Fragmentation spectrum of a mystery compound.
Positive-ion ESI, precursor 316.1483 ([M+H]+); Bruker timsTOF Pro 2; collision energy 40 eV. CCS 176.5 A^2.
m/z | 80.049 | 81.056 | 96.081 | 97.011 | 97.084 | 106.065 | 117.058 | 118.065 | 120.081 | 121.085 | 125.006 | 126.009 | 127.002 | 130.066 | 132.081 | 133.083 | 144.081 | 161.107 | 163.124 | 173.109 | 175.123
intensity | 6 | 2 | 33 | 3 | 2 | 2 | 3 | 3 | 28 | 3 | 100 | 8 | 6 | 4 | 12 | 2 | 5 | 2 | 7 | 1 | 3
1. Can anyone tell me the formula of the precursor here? C17H22N3OS+
2. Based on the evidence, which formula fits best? C17H21N3OS
3. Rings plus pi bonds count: 9
4. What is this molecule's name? 5-methyl-N-{[(2R,3S)-1-methyl-2-(pyridin-3-yl)pyrrolidin-3-yl]methyl}thiophene-2-carboxamide
5. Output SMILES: C1CN(C)C(c2cccnc2)C1CNC(=O)c1ccc(C)s1
